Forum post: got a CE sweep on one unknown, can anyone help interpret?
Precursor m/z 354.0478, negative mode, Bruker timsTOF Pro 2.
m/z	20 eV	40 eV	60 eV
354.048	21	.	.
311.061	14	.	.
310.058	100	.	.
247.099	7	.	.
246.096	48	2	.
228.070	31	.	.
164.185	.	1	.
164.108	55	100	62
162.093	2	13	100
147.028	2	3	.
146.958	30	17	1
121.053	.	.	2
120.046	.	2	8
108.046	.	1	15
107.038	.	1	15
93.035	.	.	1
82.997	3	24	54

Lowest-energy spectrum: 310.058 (C14H16NO3S2-) on top. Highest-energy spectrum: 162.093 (C10H12NO-) on top.
Q: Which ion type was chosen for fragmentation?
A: [M-H]-
Q: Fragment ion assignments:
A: 310.058 C14H16NO3S2-, 228.070 C10H14NO3S-, 164.108 C10H14NO-, 162.093 C10H12NO-, 146.958 C4H3O2S2-, 108.046 C6H6NO-, 107.038 C6H5NO-, 82.997 C4H3S-
Q: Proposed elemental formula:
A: C15H17NO5S2
Q: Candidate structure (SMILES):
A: CC(C)CN(c1cccc(O)c1)S(=O)(=O)c1cc(C(=O)O)cs1
